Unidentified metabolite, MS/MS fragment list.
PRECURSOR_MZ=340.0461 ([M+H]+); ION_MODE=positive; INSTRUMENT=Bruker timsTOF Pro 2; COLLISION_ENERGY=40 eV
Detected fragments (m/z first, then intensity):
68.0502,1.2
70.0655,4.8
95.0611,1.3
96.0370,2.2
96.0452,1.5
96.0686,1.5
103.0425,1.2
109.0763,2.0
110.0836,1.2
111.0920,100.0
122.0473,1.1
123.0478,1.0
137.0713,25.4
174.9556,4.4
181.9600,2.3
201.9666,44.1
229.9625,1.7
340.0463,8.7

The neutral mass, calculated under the [M+H]+ assumption, is 340.0461 - 1.0073 = 339.0388 Da.
The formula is C14H15BrFN3O (+1.7 ppm, RDBE 8).
Fragment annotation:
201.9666 C7H6BrFN+, loss of C7H10N2O
174.9556 C6H5BrF+, loss of C8H11N3O
137.0713 C7H9N2O+, loss of C7H7BrFN
111.0920 C6H11N2+, loss of C8H5BrFNO
Record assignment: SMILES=c1cc(NC(=O)c2c(C)nn(C)c2C)c(F)c(C)c1Br; formula=C14H15BrFN3O
